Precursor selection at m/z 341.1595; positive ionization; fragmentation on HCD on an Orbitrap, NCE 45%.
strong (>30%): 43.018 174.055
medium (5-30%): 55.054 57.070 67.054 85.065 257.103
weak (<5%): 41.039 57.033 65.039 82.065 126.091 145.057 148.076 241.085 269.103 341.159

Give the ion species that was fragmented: [M+H]+. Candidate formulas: C12H21N8O2P (-0.8 ppm), C18H23ClF2N2 (+1.3 ppm), C13H21ClN8O (-1.4 ppm), C18H28O2S2 (-2.5 ppm), C18H20N4O3 (-3.9 ppm); 29 CHNOPSFCl formulas within 5 ppm. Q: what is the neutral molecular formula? C18H20N4O3. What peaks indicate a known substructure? 57.070 = butyl cation. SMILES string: C1CC(=O)Nc2ccc(C(=O)Nc3cnn(CC4CCCO4)c3)cc21.
